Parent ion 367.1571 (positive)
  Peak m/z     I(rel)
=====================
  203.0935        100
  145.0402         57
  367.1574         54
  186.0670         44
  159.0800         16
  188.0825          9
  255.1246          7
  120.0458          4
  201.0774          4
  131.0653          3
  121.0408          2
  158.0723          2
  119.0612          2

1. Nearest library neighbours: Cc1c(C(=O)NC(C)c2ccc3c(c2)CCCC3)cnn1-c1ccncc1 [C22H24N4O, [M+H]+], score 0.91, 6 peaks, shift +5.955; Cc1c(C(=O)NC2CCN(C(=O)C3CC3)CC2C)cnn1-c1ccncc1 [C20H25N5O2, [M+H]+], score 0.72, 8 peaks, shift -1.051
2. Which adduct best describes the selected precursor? [M+H]+
3. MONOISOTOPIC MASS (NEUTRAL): 366.1492
4. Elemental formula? C20H19FN4O2
5. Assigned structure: Cc1c(C(=O)NC2CCCOc3c(F)cccc32)cnn1-c1ccncc1
6. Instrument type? Bruker timsTOF Pro 2
7. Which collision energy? 40 eV
8. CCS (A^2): 199.3
